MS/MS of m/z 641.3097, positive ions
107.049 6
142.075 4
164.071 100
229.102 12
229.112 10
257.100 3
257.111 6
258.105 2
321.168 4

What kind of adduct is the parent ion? [2M+H]+
Neutral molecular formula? C20H20N2O2
Suggested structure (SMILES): C(N)(=O)COc1ccc(CNCc2ccc3ccccc3c2)cc1
Instrument: Bruker timsTOF Pro 2
Which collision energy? 40 eV
